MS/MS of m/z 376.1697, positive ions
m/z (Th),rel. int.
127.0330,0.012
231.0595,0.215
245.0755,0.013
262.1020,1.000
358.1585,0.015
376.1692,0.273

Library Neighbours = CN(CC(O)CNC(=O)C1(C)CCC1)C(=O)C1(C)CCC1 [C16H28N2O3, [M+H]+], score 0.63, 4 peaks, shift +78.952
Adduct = [M+H]+
Candidate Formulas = C16H26FN3O4S (-1.0 ppm), C14H20F3N7O2 (-1.7 ppm), C19H25N3O3S (+2.0 ppm), C14H26ClN7OS (+4.3 ppm), C16H27Cl2N5O (+8.4 ppm); 81 CHNOPSFCl formulas within 10 ppm
Formula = C19H25N3O3S
Fragments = 262.1020 C13H16N3OS+; 231.0595 C12H11N2OS+
Groups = amide; alcohol; tertiary amine; benzene ring; thiazole
Smiles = C1CC(CO)(N(C)Cc2csc(CNC(=O)c3ccccc3)n2)CCO1
Instrument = Bruker timsTOF Pro 2
Collision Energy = 20 eV
Ccs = 183.8
